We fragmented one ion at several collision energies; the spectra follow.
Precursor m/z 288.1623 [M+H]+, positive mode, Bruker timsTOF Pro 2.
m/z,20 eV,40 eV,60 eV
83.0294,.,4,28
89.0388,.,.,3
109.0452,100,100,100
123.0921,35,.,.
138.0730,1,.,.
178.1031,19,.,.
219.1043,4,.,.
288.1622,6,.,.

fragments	178.1031 C11H13FN+; 109.0452 C7H6F+
formula	C15H18FN5
smiles	c1cc(F)ccc1CN(Cc1nnnn1C1CC1)C1CC1
